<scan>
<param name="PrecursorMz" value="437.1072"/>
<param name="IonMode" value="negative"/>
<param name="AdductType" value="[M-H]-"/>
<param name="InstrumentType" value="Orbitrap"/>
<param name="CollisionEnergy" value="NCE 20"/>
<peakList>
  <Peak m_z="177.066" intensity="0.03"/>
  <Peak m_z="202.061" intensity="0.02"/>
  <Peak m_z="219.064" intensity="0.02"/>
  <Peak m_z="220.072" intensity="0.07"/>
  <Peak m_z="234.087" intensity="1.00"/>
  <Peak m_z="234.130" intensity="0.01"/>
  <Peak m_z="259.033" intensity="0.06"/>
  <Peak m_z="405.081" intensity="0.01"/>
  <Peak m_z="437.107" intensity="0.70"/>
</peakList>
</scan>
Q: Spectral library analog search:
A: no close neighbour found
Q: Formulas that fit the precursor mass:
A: C19H17F3N4O5 (-1.4 ppm), C19H29Cl2FN2S2 (+2.6 ppm), C16H17F2N8O3P (+3.5 ppm), C15H27N4O5PS2 (-3.6 ppm); 143 CHNOPSFCl formulas within 5 ppm
Q: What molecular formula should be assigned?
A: C19H17F3N4O5
Q: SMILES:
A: COc1c(C)cnc2c1c(=O)n(CC(=O)Nc1ccc(OC(F)(F)F)cc1)c(=O)n2C
